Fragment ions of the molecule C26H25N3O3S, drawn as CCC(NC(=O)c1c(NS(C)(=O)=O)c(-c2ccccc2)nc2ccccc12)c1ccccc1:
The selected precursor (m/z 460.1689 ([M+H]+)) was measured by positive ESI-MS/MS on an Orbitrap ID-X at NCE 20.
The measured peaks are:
Intense: 325.065 / 460.170
Moderate: 119.085 / 220.100 / 248.095
Faint: 342.091
